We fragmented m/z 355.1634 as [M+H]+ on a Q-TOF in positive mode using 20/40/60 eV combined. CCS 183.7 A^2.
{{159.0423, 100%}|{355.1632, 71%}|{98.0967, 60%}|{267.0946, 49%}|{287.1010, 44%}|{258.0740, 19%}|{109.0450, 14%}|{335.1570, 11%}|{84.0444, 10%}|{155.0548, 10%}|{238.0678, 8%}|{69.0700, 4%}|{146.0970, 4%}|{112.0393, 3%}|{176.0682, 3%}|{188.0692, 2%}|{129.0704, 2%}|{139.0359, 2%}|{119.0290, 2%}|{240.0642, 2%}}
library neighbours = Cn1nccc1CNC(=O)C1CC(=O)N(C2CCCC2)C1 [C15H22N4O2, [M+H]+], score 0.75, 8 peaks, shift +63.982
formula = C18H21F3N2O2
fragments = 267.0946 C13H13F2N2O2+; 159.0423 C8H6F3+; 98.0967 C6H12N+
smiles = O=C(NCc1ccc(C(F)(F)F)cc1)C1CC(=O)N(C2CCCC2)C1
